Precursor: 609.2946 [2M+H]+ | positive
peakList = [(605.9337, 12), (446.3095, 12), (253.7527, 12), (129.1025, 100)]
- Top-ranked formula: C16H20N2O4
- What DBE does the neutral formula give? 8
- Key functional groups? amide; lactam; benzene ring
- Best-matching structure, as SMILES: O=C(CCc1ccc2c(c1)OCO2)NC1CCCCNC1=O
- Known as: 3-(1,3-dioxaindan-5-yl)-N-(2-oxoazepan-3-yl)propanamide
- Instrument: Bruker timsTOF Pro 2
- Energy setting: 60 eV
- CCS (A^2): 232.2
